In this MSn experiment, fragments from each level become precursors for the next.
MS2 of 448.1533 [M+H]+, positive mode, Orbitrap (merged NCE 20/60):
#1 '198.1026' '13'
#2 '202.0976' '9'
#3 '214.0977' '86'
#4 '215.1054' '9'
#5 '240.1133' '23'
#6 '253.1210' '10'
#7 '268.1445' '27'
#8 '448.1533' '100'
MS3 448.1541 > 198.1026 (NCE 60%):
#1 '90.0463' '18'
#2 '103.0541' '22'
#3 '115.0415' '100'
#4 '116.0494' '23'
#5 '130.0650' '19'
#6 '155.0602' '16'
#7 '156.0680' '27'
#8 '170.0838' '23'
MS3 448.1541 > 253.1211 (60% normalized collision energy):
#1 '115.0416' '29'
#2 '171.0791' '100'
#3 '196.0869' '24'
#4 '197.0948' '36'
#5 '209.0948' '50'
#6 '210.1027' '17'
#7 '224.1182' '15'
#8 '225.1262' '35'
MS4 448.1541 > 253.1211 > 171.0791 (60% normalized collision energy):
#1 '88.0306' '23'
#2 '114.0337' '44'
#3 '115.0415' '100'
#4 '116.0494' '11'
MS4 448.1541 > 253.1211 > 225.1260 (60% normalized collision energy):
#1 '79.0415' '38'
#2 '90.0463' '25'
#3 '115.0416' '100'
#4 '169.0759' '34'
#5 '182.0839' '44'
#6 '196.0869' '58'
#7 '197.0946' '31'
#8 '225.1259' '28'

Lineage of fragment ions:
C24H23ClN5O2+ -(C12H11ClN2O2)-> C12H12N3+
Question: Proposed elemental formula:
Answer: C24H22ClN5O2
Question: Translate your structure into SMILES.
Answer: C1CC(C(=O)Nc2cc(Cl)ccc2C#N)CCN1c1cc(-c2ccc(OC)cc2)ncn1
Question: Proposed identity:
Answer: N-(5-chloro-2-cyanophenyl)-1-(6-(4-methoxyphenyl)pyrimidin-4-yl)piperidine-4-carboxamide
